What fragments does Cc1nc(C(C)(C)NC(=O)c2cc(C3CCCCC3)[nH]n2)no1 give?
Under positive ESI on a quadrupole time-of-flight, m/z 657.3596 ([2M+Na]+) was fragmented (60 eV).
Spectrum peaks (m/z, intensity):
177.1023 ... 22 "C10H13N2O+"; 234.1605 ... 5 "C13H20N3O+"; 256.1426 ... 19 "C13H19N3NaO+"; 340.1748 ... 100 "C16H23N5NaO2+"
CCS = 260.7
